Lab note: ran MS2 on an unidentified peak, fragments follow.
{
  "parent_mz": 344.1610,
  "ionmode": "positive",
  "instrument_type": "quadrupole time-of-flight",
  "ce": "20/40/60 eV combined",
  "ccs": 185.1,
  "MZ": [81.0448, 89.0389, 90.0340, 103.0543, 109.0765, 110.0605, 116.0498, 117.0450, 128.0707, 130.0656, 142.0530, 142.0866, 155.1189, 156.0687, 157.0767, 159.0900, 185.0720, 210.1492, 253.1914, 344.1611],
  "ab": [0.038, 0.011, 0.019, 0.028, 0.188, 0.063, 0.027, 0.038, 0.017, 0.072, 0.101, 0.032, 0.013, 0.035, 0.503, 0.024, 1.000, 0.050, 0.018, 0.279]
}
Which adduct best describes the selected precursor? [M+H]+. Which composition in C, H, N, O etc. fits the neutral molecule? C18H21N3O4. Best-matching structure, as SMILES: n1c(C)c(C)nc2ccc(C(=O)N3CCC(COC)(C(=O)O)C3)cc12.
